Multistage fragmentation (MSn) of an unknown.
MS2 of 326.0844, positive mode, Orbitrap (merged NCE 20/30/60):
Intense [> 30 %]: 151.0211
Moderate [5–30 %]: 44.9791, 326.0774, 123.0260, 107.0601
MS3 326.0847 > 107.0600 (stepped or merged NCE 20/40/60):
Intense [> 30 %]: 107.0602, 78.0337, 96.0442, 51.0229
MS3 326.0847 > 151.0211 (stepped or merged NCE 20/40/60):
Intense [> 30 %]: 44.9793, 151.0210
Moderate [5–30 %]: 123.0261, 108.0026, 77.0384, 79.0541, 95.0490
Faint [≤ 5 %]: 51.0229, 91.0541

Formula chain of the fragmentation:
C18H16NO3S+ -(C10H9NO2)-> C8H7OS+
1. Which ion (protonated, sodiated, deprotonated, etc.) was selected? [M+H]+
2. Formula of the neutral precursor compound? C18H15NO3S
3. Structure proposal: CSc1ccccc1C(=O)OCc1cc(-c2ccccc2)on1
